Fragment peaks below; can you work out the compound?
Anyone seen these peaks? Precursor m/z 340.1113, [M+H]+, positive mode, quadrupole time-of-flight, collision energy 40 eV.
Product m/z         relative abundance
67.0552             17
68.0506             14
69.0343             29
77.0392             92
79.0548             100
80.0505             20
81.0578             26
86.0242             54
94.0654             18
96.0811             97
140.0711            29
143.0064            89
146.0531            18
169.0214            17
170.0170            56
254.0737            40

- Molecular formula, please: C17H19ClFNO3
- Anyone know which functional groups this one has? amide; alcohol; benzene ring; aryl fluoride; aryl chloride
- Any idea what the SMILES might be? O=C(C1CCOC1c1ccc(Cl)c(F)c1)N1CC(O)(C2CC2)C1
